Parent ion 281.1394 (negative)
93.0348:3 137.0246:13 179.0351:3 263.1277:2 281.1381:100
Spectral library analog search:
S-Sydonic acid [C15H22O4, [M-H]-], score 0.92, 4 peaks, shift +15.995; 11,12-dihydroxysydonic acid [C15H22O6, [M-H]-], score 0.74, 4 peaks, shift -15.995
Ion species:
[M-H]-
Monoisotopic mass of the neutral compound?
282.1467
Possible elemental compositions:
C15H22O5 (-0.2 ppm), C11H18F4N4 (-0.3 ppm), C16H18N4O (-4.9 ppm); 11 CHNOPSFCl formulas within 5 ppm
MolecularFormula:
C15H22O5
Biosynthesis-based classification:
Terpenoids > Sesquiterpenoids
Q: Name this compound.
12-Hydroxysydonic acid
Structural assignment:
CC(CO)CCCC(C)(O)c1ccc(C(=O)O)cc1O
Primary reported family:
Trichocomaceae
Instrument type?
Orbitrap ID-X
CE:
NCE 20
